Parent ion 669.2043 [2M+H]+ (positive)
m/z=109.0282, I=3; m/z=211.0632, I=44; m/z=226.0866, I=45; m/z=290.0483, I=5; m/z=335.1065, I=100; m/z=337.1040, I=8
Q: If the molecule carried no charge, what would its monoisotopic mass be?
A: 334.0987
Q: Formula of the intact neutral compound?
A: C16H18N2O4S
Q: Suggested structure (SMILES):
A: CCNS(=O)(=O)c1ccc2c(c1)N(C(=O)c1occc1C)CC2
Q: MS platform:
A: Bruker timsTOF Pro 2
Q: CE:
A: 20/40/60 eV combined
Q: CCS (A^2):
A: 239.8
